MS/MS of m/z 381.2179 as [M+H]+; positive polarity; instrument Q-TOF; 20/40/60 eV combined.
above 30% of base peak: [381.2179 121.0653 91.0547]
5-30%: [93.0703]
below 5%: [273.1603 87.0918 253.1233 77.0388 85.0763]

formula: C23H28N2O3
smiles: c12ccccc1OCCC2CC(=O)N1CCN(Cc2ccccc2OC)CC1
